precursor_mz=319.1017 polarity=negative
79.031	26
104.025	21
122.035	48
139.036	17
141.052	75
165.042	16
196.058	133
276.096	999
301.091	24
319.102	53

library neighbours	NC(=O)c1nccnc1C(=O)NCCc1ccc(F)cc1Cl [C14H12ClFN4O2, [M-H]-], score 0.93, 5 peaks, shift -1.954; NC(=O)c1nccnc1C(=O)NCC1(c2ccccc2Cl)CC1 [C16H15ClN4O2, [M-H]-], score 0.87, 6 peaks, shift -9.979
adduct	[M-H]-
formula	C15H14F2N4O2
smiles	CC(CNC(=O)c1nccnc1C(N)=O)c1ccc(F)c(F)c1
name	N2-[2-(3,4-difluorophenyl)propyl]pyrazine-2,3-dicarboxamide
instrument	Bruker timsTOF Pro 2
collision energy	20/40/60 eV combined
ccs	173.1
